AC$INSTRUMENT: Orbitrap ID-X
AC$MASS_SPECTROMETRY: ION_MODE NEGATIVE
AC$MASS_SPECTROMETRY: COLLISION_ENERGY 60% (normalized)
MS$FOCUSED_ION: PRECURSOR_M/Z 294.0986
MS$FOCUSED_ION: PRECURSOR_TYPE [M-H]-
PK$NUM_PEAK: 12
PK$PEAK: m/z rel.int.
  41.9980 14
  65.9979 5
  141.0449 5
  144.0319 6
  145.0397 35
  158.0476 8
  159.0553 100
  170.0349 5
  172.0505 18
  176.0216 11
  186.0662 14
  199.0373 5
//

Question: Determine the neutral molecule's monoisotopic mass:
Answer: 295.1069
Question: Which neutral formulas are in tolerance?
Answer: C12H17ClF3N3 (-1.5 ppm), C15H21NOS2 (-2.0 ppm), C15H13N5O2 (-3.6 ppm), C9H18ClN5O4 (+3.9 ppm); 15 CHNOPSFCl formulas within 5 ppm
Question: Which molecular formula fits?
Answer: C15H13N5O2
Question: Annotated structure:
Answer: c1ccc2[nH]c(CN(C)C(=O)c3cnccn3)nc(=O)c2c1
Question: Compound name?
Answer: N-methyl-N-[(4-oxo-3,4-dihydroquinazolin-2-yl)methyl]pyrazine-2-carboxamide
